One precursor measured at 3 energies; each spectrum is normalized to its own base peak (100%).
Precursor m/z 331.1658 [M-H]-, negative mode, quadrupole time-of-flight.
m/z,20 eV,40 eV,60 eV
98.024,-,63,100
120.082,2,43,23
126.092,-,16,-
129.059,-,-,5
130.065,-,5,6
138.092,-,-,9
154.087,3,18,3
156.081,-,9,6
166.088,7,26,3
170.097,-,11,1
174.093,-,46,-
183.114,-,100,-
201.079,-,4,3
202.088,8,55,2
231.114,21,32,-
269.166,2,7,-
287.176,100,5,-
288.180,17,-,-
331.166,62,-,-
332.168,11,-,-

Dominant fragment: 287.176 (C17H23N2O2-) at low energy, 98.024 (C4H4NO2-) at high energy.
Major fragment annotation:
287.176 C17H23N2O2-; 231.114 C13H15N2O2-; 202.088 C12H12NO2-; 183.114 C9H15N2O2-; 174.093 C11H12NO-; 170.097 C12H12N-; 166.088 C9H12NO2-; 154.087 C8H12NO2-
Suggest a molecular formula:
C18H24N2O4
Candidate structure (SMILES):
Cc1cc(C)c(C(=O)O)cc1NC(=O)C1CC(=O)N(CC(C)C)C1
